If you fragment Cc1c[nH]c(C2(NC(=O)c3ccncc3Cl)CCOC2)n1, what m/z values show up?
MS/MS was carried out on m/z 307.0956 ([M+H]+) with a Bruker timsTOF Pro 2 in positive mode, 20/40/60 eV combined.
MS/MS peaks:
[83.061,3]
[95.061,12]
[107.061,3]
[109.076,9]
[111.995,3]
[121.077,11]
[122.084,8]
[123.056,19]
[123.092,35]
[133.077,5]
[139.990,4]
[151.087,100]
[157.017,3]
[307.096,40]
